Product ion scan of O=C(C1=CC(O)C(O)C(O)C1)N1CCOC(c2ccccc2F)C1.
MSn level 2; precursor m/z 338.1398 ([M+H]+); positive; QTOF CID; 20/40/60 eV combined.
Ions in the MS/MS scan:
338.140 <100>[C17H21FNO5+] 320.129 <66>[C17H19FNO4+] 302.116 <13>[C17H17FNO3+] 274.125 <7>[C16H17FNO2+] 220.134 <13> 215.086 <5>[C14H12FO+]
188.106 <3>[C12H14NO+] 183.067 <20> 182.098 <14>[C10H13FNO+] 164.087 <12>[C10H11FN+] 161.074 <4> 159.061 <4>
150.072 <4>[C9H9FN+] 147.062 <5>[C10H8F+] 139.039 <18>[C7H7O3+] 121.029 <13>[C7H5O2+] 111.044 <14>[C6H7O2+] 109.045 <9>[C7H6F+]
93.033 <13>[C6H5O+] 83.050 <22>[C5H7O+]
Ion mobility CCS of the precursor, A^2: 200.0
